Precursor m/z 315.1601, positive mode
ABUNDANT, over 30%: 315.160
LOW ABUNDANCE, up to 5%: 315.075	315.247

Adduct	[M+H]+
Formula	C20H18N4
Instrument	Orbitrap ID-X
Collision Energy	20% (normalized)
